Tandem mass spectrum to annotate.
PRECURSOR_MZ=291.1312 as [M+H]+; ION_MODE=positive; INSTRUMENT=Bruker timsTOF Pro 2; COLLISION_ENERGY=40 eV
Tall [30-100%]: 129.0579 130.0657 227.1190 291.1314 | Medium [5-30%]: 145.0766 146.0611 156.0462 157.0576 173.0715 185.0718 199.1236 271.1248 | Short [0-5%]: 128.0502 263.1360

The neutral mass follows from [M+H]+ as 291.1312 - 1.0073 = 290.1239 Da.
Neutral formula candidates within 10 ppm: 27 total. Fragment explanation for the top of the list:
C11H14N8O2 -0.2 ppm, 59%
C16H16F2N2O +2.9 ppm, 98%
C8H15FN8O3 -4.1 ppm, 61%
C6H14F4N8O +4.3 ppm, 79%
C15H18N2O4 -9.4 ppm, 91%
m/z 271.1248: C16H16FN2O+ (C16H16F2N2O); unassigned (C15H18N2O4).
C16H16F2N2O is favoured by the fragmentation data (+2.9 ppm; RDBE 9).
Main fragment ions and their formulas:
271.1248 C16H16FN2O+, loss of hydrogen fluoride (FH)
227.1190 C14H15N2O+, loss of C2H2F2
185.0718 C11H9N2O+, loss of C5H8F2
173.0715 C10H9N2O+, loss of C6H8F2
156.0462 C10H6NO+, loss of C6H11F2N
130.0657 C9H8N+, loss of C7H9F2NO
129.0579 C6H8FNO+, loss of C10H9FN
Substructures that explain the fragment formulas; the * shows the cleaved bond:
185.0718 *CNC(=O)c1ccnc2ccccc12
173.0715 *NC(=O)c1ccnc2ccccc12
156.0462 *C(=O)c1ccnc2ccccc12
130.0657 *c1ccnc2ccccc12
Solution: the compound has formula C16H16F2N2O and SMILES O=C(NCCC1CC(F)(F)C1)c1ccnc2ccccc12.
